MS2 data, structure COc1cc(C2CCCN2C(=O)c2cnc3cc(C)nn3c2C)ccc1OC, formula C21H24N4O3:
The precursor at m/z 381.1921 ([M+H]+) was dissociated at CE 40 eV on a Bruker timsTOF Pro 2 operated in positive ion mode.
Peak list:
 m/z (Th) rel. int.       Ion
=============================
 110.0723      0.06
 146.0721      0.07   C8H8N3+
 160.0885      0.07
 164.0829      0.06
 174.0672      1.00  C9H8N3O+
 176.0827      0.18 C9H10N3O+
 191.1074      0.21 C12H15O2+
 206.1186      0.17 C12H16NO2+
